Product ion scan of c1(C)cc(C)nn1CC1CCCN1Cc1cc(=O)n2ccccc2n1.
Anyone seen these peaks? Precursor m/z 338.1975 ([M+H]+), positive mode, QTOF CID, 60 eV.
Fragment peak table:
(78.0349, 20)
(105.0469, 23)
(120.0818, 64)
(131.0613, 100)
(133.0764, 15)
(145.0769, 22)
(159.0561, 53)
(172.0885, 20)
